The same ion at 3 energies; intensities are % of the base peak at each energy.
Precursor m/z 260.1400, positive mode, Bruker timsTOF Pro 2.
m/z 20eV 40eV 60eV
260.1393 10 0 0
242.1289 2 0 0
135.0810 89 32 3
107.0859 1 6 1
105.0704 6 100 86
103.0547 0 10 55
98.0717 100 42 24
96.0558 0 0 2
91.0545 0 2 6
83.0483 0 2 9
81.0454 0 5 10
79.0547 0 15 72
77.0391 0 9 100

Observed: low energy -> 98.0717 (C4H8N3+) base peak; high energy -> 77.0391 (C6H5+) base peak.
{"adduct": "[M+H]+", "fragments": "135.0810 C9H11O+, 105.0704 C8H9+, 103.0547 C8H7+, 98.0717 C4H8N3+, 81.0454 C4H5N2+, 79.0547 C6H7+, 77.0391 C6H5+", "formula": "C14H17N3O2", "smiles": "Cn1ccc(NC(=O)Cc2cc(C)ccc2OC)n1"}
